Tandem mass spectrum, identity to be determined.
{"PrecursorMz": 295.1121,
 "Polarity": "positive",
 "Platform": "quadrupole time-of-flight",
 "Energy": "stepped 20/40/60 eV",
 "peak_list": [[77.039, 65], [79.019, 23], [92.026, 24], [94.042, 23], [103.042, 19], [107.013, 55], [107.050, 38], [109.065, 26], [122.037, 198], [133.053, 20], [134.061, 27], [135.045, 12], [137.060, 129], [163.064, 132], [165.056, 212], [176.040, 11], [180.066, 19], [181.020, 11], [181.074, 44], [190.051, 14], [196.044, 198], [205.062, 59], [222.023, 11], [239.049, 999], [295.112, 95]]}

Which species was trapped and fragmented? [M+H]+. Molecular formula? C14H18N2O3S. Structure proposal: CCC(C)Sc1nnc(-c2cc(OC)cc(OC)c2)o1.
